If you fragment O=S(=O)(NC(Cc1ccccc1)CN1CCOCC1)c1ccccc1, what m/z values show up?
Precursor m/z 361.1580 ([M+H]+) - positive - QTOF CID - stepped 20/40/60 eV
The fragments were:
#mz,Abund (%),Annotation
77.039,10,C6H5+
91.055,41,C7H7+
100.076,22,C5H10NO+
112.076,3,C6H10NO+
115.055,3,C9H7+
117.070,12,C9H9+
141.001,9,C6H5O2S+
170.028,3,C7H8NO2S+
204.139,19,C13H18NO+
361.159,100,C19H25N2O3S+
CCS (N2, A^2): 181.1
